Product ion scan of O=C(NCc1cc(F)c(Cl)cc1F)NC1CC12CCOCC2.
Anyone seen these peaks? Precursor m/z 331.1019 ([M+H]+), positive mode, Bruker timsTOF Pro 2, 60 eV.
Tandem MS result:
ProductMz: 77.0392,79.0550,81.0706,82.0658,91.0550,93.0713,94.0658,110.0970,111.0814,125.0209,126.0283,160.9973
relative abundance: 14,12,17,11,18,7,8,7,17,8,11,100
assignment: -,-,C6H9+,C5H8N+,-,-,-,C7H12N+,C7H11O+,C7H3F2+,C7H4F2+,C7H4ClF2+
